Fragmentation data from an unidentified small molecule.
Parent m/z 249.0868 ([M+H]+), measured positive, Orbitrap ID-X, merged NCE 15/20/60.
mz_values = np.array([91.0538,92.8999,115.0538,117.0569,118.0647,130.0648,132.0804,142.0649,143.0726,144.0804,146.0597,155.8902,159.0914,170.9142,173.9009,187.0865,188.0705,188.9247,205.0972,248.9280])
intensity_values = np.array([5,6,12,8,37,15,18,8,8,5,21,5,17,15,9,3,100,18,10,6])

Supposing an [M+H]+ ion, M works out to 249.0868 - 1.0073 = 248.0795 Da.
Searched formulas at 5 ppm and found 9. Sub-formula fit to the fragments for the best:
C12H12N2O4 -0.7 ppm, 84%
C7H15F3N2O2S -4.5 ppm, 35%
C13H13FN2S +4.7 ppm, 41%
Note: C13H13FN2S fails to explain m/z 188.0705, but C12H12N2O4 accounts for it as C11H10NO2+.
Final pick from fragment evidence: C12H12N2O4, at -0.7 ppm, RDBE 8.
Observed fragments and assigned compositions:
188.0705 C11H10NO2+, loss of CH3NO2
159.0914 C10H11N2+, loss of C2H2O4
146.0597 C9H8NO+, loss of C3H5NO3
132.0804 C9H10N+, loss of C3H3NO4
130.0648 C9H8N+, loss of C3H5NO4
118.0647 C8H8N+, loss of C4H5NO4
115.0538 C9H7+, loss of C3H6N2O4
What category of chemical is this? Organoheterocyclic compounds > Azolidines > Imidazolidines
Spectrum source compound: O=C(O)CCC1(c2ccccc2)NC(=O)NC1=O, C12H12N2O4.
